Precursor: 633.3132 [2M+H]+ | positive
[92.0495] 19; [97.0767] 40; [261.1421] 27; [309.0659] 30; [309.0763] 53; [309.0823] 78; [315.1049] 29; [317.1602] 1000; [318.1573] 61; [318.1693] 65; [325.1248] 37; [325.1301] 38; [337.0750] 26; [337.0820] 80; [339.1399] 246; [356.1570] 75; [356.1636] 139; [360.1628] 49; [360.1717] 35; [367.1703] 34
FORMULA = C16H20N4O3
FRAGMENTS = 317.1602 C16H21N4O3+; 97.0767 C5H9N2+
RDBE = 9
SMILES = Cc1c(C(C)NC(=O)NCc2ccc3c(c2)OCO3)cnn1C
INSTRUMENT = Bruker timsTOF Pro 2
COLLISION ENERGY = 20 eV
CCS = 246.0
